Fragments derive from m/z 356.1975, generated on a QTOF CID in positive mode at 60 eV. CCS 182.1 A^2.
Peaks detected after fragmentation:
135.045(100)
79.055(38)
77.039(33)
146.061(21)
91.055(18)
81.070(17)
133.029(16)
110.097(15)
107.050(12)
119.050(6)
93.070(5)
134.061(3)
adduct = [M+H]+
formula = C20H25N3O3
smiles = CC(C)c1noc(C23CCCC2CN(Cc2ccccc2C(=O)O)C3)n1
